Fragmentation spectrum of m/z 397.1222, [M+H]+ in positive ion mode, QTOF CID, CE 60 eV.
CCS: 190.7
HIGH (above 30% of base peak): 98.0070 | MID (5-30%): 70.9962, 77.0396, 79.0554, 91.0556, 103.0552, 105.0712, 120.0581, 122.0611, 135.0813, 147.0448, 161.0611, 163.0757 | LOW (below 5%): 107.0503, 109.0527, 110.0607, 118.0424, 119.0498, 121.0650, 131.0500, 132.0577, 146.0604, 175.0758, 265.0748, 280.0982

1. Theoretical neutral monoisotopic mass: 396.1144
2. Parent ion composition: C21H21N2O4S+
3. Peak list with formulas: 163.0757 C10H11O2+; 161.0611 C10H9O2+; 147.0448 C9H7O2+; 135.0813 C9H11O+; 105.0712 C8H9+; 103.0552 C8H7+; 98.0070 C4H4NS+; 91.0556 C7H7+
4. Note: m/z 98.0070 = C4H4NS+
5. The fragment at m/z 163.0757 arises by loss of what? C11H10N2O2S
6. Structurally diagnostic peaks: 91.0556 = benzyl/tropylium; 77.0396 = phenyl
7. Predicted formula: C21H20N2O4S
8. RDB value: 13
9. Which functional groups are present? amide; methoxy; benzene ring; thiazole
10. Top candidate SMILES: COc1ccc2c(c1)CC(C(=O)Nc1cccc(OCc3cscn3)c1)CO2
